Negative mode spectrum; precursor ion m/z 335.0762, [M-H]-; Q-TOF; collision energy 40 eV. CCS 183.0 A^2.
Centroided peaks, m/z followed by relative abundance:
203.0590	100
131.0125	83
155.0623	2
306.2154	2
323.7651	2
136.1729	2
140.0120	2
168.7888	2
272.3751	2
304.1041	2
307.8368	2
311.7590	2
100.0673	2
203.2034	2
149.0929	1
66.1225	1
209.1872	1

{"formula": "C15H11F3N4O2", "rdbe": "11", "smiles": "O=C(NCCc1nnc(-c2ccco2)[nH]1)c1c(F)ccc(F)c1F"}
